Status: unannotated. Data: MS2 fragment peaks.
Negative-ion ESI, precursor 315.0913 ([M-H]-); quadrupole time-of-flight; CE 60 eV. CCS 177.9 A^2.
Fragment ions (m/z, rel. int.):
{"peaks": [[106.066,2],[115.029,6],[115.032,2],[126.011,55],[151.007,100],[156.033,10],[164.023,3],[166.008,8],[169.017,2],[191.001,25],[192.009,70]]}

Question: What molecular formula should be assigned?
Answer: C17H17ClN2O2
Question: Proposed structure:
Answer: Cc1ccc(CCC(=O)Nc2ccc(Cl)cc2C(N)=O)cc1
Question: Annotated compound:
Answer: 5-chloro-2-[3-(4-methylphenyl)propanamido]benzamide
